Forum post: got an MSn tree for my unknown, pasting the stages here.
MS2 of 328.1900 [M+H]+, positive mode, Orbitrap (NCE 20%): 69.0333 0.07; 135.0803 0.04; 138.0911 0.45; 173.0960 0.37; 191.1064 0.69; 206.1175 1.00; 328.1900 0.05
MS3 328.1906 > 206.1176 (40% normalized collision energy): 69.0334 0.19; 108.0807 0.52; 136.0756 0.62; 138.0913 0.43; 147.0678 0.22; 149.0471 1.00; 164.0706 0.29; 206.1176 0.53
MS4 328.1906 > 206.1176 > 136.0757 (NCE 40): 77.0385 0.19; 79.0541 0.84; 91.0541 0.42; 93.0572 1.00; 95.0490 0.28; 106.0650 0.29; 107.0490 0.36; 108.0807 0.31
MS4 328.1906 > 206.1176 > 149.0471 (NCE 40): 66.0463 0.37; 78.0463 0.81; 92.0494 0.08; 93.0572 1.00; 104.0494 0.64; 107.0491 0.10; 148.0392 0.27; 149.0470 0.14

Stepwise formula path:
C20H26NO3+ -(C8H10O)-> C12H16NO2+ -(C4H6O)-> C8H10NO+
C20H26NO3+ -(C8H10O)-> C12H16NO2+ -(C4H9)-> C8H7NO2+
1. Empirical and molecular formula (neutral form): C20H25NO3
2. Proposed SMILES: N(C(=O)CCCOc1ccc(CC)cc1)c1cc(C)ccc1OC
